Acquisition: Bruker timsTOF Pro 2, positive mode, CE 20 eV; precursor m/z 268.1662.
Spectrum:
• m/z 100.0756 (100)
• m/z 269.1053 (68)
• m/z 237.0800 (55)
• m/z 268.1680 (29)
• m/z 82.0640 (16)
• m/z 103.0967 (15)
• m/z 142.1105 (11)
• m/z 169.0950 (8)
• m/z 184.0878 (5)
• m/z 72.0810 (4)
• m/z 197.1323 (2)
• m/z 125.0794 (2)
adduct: [M+H]+
formula: C13H21N3O3
smiles: Cc1noc(C)c1CCNC(=O)C1NCCOC1C
